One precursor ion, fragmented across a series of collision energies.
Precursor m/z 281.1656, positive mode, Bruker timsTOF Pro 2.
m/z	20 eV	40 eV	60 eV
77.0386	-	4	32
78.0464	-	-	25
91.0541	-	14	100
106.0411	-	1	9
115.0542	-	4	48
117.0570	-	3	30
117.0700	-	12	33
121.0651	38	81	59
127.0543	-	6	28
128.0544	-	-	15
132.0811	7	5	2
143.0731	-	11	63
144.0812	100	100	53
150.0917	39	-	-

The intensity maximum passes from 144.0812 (C10H10N+) at low energy to 91.0541 (C7H7+) at high energy.
Adduct	[M+H]+
Fragments	150.0917 C9H12NO+, 144.0812 C10H10N+, 143.0731 C10H9N+, 127.0543 C10H7+, 121.0651 C8H9O+, 117.0700 C9H9+, 117.0570 C8H7N+, 115.0542 C9H7+
Formula	C18H20N2O
Smiles	COc1cccc(CNCCc2c[nH]c3ccccc23)c1
Name	[2-(1H-indol-3-yl)ethyl][(3-methoxyphenyl)methyl]amine
